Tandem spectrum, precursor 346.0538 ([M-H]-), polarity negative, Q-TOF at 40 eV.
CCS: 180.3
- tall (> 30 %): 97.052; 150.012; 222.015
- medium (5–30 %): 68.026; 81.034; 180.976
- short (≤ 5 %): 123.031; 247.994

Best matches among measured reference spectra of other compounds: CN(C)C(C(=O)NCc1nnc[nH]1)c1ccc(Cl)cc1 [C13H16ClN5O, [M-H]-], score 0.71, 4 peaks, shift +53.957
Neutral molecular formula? C15H14ClN5OS
Proposed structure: c1(Cc2cccc(Cl)c2)nc(CC(=O)NCc2nnc[nH]2)cs1
Give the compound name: 2-{2-[(3-chlorophenyl)methyl]-1,3-thiazol-4-yl}-N-[(4H-1,2,4-triazol-3-yl)methyl]acetamide
